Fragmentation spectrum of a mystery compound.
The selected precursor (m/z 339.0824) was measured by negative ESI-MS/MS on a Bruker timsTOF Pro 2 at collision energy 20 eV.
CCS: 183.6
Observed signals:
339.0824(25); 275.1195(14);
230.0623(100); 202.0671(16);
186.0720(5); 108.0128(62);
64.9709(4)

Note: [M-H]- assumed; M = 339.0824 + 1.0073 = 340.0897 Da.
95 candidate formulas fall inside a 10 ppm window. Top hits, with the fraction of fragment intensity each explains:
C16H21O4PS -0.4 ppm, 100%
C15H17FN2O4S +1.1 ppm, 100%
C9H21N6O2PS2 -2.4 ppm, 100%
Fragment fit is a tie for C15H17FN2O4S and C16H21O4PS. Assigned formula C15H17FN2O4S (+1.1 ppm, RDBE 8).
Main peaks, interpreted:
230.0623 C13H9FNO2-, loss of C2H7NO2S
202.0671 C12H9FNO-, loss of C3H7NO3S
186.0720 C12H9FN-, loss of C3H7NO4S
108.0128 C2H6NO2S-, loss of C13H10FNO2
64.9709 HO2S-, loss of C15H15FN2O2
Compound: Cc1cc(NC(=O)c2cc(S(=O)(=O)N(C)C)oc2C)ccc1F; Formula: C15H17FN2O4S
